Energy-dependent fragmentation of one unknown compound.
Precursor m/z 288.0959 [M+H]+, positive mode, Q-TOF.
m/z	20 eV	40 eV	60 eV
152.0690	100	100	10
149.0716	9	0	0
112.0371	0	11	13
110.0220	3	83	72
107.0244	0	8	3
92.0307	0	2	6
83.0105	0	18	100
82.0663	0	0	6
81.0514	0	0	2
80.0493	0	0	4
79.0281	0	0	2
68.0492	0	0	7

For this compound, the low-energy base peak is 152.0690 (C6H9F3N+) and the high-energy base peak is 83.0105 (C2H2F3+).
FRAGMENTS: 152.0690 C6H9F3N+, 112.0371 C3H5F3N+, 110.0220 C3H3F3N+, 83.0105 C2H2F3+
FORMULA: C12H12F3N3O2
SMILES: FC(F)(F)CN(Cc1nc(-c2ccco2)no1)C1CC1
